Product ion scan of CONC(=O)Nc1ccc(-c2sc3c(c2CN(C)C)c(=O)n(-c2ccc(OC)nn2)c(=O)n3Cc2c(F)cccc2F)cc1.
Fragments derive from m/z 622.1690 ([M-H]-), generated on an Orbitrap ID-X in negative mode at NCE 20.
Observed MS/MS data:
422.115:999 549.151:342 622.166:121 449.101:119 407.104:49
